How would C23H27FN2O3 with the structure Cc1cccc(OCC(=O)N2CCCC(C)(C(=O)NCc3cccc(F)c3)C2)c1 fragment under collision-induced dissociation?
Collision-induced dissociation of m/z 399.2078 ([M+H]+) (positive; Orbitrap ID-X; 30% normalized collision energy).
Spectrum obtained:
MINOR (≤ 5 %):
381.1978 [C23H26FN2O2+] / 263.1554 [C15H20FN2O+] / 229.1024 / 137.1074 [C8H13N2+]
MODERATE (5–30 %):
399.2083 [C23H28FN2O3+] / 291.1506 [C16H20FN2O2+] / 233.1449 [C14H18FN2+] / 218.1541 [C14H20NO+] / 139.0992 [C8H13NO+] / 121.0648 [C8H9O+] / 110.0963 [C7H12N+] / 109.0448 [C7H6F+] / 98.0964 [C6H12N+]
MAJOR (> 30 %):
246.1488 [C15H20NO2+]
